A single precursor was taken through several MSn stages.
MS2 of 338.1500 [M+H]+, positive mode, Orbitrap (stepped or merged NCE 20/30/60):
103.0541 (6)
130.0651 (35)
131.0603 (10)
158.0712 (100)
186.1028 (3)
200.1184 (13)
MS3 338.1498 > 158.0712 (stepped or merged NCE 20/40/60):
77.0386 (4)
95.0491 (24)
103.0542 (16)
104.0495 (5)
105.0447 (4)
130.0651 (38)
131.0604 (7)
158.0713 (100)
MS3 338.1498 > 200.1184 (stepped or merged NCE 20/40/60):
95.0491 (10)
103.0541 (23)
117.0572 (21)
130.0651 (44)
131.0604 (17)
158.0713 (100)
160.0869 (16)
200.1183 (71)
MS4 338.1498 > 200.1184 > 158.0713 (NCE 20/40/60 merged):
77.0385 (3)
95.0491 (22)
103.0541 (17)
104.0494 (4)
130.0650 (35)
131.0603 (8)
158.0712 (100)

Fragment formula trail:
C19H20N3O3+ -(C10H12O3)-> C9H8N3+
C19H20N3O3+ -(C7H6O3)-> C12H14N3+ -(C3H6)-> C9H8N3+
Formula: C19H19N3O3
Smiles: CC(C)n1nccc1-c1ncccc1COc1cccc(O)c1C=O
Name: Voxelotor
